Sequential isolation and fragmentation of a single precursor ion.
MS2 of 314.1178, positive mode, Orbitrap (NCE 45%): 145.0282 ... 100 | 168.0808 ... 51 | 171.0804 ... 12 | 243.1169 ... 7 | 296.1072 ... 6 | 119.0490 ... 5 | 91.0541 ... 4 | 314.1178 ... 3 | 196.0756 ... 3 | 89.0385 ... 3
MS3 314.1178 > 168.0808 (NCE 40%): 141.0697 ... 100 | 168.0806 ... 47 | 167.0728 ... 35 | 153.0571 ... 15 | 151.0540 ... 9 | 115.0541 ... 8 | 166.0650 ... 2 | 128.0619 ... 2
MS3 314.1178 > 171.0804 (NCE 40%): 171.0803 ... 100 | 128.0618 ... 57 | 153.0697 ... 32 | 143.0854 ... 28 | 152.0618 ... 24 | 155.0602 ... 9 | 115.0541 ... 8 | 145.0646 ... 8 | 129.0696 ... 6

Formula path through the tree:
C21H16NO2+ -(C9H6O2)-> C12H10N+
{"adduct": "[M+H]+", "formula": "C21H15NO2", "smiles": "O=C(Nc1ccc2c3c(cccc13)CC2)c1cc2ccccc2o1"}
